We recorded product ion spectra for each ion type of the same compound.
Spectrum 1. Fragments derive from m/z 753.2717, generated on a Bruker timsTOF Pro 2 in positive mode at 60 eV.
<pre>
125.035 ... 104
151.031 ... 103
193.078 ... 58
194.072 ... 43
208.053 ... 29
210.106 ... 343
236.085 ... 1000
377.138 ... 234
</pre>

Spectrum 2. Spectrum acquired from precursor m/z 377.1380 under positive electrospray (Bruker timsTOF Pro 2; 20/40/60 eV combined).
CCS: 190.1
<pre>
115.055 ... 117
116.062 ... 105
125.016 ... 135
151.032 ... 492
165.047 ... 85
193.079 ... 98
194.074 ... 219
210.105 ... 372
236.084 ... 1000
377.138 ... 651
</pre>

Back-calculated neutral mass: 376.1322 from 753.2717 as [2M+H]+; 376.1307 from 377.1380 as [M+H]+.
{"formula": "C18H21ClN4O3", "fragments": "from the [M+H]+ precursor, 236.084 C13H15ClNO+, 210.105 C12H17ClN+, 194.074 C11H13ClN+, 151.032 C9H8Cl+, 125.016 C7H6Cl+", "smiles": "CC1(c2ccc(Cl)cc2)CCN(C(=O)NCc2cc(C(N)=O)no2)CC1"}
